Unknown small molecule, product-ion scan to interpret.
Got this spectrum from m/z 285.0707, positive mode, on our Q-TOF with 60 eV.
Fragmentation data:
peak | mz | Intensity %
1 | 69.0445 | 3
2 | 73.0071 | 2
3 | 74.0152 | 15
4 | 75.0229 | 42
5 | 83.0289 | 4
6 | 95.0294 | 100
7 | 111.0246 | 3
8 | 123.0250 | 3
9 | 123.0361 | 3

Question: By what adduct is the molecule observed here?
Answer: [M+H]+
Question: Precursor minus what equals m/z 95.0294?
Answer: C6H10N2O3S
Question: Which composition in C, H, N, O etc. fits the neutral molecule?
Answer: C12H13FN2O3S
Question: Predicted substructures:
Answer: benzene ring, aryl fluoride
Question: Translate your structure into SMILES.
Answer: CC(C)c1noc(CS(=O)(=O)c2ccccc2F)n1
